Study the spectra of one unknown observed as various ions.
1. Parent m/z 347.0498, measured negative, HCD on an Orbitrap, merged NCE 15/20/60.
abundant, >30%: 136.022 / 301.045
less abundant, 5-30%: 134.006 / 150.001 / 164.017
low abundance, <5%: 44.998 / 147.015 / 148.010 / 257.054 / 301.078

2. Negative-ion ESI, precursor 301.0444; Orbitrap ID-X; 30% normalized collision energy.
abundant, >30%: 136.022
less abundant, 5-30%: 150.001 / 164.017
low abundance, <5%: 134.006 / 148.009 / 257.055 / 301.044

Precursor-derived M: 302.0516 from 347.0498 as [M+HCOO]-; 302.0517 from 301.0444 as [M-H]-.
1. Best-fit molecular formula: C15H11FN2O2S
2. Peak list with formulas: from the [M-H]- precursor, 164.017 C8H6NOS-; 150.001 C7H4NOS-; 136.022 C7H6NS-
3. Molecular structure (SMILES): O=C(Cn1c(=O)sc2ccccc21)Nc1cccc(F)c1
4. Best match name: N-(3-fluorophenyl)-2-(2-oxo-1,3-benzothiazol-3(2H)-yl)acetamide
